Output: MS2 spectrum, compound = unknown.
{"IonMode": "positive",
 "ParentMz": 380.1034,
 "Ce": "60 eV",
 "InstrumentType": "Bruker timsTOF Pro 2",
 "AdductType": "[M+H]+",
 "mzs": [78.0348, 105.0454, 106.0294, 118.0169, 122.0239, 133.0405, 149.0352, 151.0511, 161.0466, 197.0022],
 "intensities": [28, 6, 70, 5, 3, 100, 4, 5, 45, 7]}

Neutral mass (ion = [M+H]+): 380.1034 - 1.0073 = 379.0961 Da.
Against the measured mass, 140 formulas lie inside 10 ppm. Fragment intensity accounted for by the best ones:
C16H13N9OS -0.7 ppm, 100%
C10H12F3N9O4 -0.8 ppm, 100%
C17H19Cl2N5O -1.4 ppm, 100%
C15H17N5O5S +2.9 ppm, 100%
No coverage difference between C15H17N5O5S and C16H13N9OS was observed; formula = C15H17N5O5S (+2.9 ppm, RDBE 10).
Observed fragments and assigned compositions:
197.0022 C7H5N2O3S+, loss of C8H13N3O2
151.0511 C7H7N2O2+, loss of C8H11N3O3S
149.0352 C7H5N2O2+, loss of C8H13N3O3S
133.0405 C7H5N2O+, loss of C8H13N3O4S
106.0294 C6H4NO+, loss of C9H14N4O4S
105.0454 C6H5N2+, loss of C9H13N3O5S
78.0348 C5H4N+, loss of C10H14N4O5S
We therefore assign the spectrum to COC1CC(c2nc(C)no2)N(S(=O)(=O)c2cnc3onc(C)c3c2)C1, a compound of formula C15H17N5O5S.
